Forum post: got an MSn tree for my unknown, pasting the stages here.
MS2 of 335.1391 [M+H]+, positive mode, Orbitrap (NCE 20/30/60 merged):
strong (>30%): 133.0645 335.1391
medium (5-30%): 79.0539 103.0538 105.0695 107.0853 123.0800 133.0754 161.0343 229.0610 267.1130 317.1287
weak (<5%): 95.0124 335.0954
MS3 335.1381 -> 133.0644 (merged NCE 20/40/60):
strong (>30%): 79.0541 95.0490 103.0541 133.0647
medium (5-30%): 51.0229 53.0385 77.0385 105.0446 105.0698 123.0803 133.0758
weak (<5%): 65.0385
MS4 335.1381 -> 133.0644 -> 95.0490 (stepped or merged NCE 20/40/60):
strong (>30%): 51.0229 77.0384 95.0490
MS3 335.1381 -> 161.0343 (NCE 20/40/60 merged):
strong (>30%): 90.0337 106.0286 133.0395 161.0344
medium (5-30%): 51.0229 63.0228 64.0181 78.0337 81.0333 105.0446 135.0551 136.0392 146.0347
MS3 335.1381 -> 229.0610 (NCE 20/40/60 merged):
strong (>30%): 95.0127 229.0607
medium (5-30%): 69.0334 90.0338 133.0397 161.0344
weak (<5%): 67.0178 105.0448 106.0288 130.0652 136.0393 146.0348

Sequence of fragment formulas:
C20H19N2O3+ -(C11H10N2O2)-> C9H9O+ -(C3H2)-> C6H7O+
C20H19N2O3+ -(C12H14O)-> C8H5N2O2+
C20H19N2O3+ -(C8H10)-> C12H9N2O3+
{"formula": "C20H18N2O3", "smiles": "CCc1ccc(C(=O)Nc2cccc(NC(=O)c3ccco3)c2)cc1"}
